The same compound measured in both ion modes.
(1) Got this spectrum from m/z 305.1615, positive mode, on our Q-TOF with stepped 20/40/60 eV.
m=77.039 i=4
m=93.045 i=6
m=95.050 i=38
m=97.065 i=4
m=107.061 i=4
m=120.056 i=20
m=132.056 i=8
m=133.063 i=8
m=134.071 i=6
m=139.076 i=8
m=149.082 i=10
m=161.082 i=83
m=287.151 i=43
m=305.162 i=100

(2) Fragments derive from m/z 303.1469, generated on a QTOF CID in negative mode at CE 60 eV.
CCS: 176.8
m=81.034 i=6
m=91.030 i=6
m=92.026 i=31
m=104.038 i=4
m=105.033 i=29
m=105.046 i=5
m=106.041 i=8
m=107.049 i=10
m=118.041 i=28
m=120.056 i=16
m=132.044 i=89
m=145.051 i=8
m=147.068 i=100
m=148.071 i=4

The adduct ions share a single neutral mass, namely 304.1542 from 305.1615 as [M+H]+; 304.1542 from 303.1469 as [M-H]-.
Elemental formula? C15H20N4O3
Main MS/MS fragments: from the [M+H]+ precursor, 287.151 C15H19N4O2+; 161.082 C8H9N4+; 149.082 C7H9N4+; 120.056 C6H6N3+; 95.050 C6H7O+
Structure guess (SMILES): Cc1cc2c(NCC(C(=O)O)C3CCOCC3)nccn2n1
Name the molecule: 3-({2-methylpyrazolo[1,5-a]pyrazin-4-yl}amino)-2-(oxan-4-yl)propanoic acid
